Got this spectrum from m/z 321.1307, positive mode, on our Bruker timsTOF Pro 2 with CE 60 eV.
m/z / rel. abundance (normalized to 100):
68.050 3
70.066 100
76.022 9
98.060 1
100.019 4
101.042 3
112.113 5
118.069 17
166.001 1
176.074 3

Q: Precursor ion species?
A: [M+H]+
Q: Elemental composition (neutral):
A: C13H24N2O3S2
Q: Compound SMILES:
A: CCCS(=O)(=O)N1CCCC1C(=O)N1CCSC(C)C1
Q: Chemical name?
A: 2-methyl-4-[1-(propane-1-sulfonyl)pyrrolidine-2-carbonyl]thiomorpholine
